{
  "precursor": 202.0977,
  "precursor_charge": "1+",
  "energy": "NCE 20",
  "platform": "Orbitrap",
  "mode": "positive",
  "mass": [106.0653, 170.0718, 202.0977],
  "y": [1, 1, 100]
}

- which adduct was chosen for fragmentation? [M]+
- Molecular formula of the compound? C11H12N3O+
- The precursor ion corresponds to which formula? C11H12N3O+
- What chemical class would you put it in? Pyridazines and derivatives
- Compound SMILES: COc1cc(N)cn[n+]1-c1ccccc1
- State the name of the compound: amezinium
